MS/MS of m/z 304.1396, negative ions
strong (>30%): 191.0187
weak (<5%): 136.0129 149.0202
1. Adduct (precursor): [M-H]-
2. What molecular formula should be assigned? C12H18F3N5O
3. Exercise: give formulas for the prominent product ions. 191.0187 C5H2F3N4O-, 136.0129 C3HF3N3-
4. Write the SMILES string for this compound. CC1CC(C)CN(C(=O)NCc2nc(C(F)(F)F)n[nH]2)C1
5. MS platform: Bruker timsTOF Pro 2
6. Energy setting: 40 eV
7. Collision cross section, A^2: 171.0
